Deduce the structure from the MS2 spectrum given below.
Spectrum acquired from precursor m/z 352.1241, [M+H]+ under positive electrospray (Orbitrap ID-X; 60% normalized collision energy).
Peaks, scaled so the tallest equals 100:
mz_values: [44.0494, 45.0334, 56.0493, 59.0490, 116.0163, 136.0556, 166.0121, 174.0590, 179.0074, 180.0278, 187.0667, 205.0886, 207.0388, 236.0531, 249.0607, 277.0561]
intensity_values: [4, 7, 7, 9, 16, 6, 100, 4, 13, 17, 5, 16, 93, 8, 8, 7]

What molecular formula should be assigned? C15H18FN5O2S
Structure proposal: COCCNC(=O)CSc1nnc2n1CCN2c1ccc(F)cc1
